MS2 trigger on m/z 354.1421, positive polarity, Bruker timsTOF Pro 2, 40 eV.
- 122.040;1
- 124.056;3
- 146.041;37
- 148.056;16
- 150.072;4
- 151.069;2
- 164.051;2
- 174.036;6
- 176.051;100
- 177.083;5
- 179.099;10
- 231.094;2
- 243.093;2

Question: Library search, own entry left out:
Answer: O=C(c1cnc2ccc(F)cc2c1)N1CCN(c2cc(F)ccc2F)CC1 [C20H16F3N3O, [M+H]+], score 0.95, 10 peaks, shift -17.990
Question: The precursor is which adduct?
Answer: [M+H]+
Question: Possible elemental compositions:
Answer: C12H24FN5O2S2 (-2.0 ppm), C20H17F2N3O (+2.4 ppm), C14H22ClF2N3O3 (+8.6 ppm), C13H24ClF4NO3 (-9.2 ppm); 66 CHNOPSFCl formulas within 10 ppm
Question: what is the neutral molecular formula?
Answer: C20H17F2N3O
Question: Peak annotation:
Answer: 176.051 C10H7FNO+; 174.036 C10H5FNO+; 146.041 C9H5FN+
Question: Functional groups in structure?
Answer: amide; aniline nitrogen; benzene ring; pyridine; piperazine; aryl fluoride
Question: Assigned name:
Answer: 6-fluoro-3-[4-(2-fluorophenyl)piperazine-1-carbonyl]quinoline
Question: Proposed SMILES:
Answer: O=C(c1cnc2ccc(F)cc2c1)N1CCN(c2ccccc2F)CC1
